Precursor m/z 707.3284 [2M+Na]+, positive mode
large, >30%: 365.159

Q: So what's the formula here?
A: C18H22N4O3
Q: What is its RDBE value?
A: 10
Q: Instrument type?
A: Bruker timsTOF Pro 2
Q: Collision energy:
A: 40 eV
Q: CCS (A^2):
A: 267.9
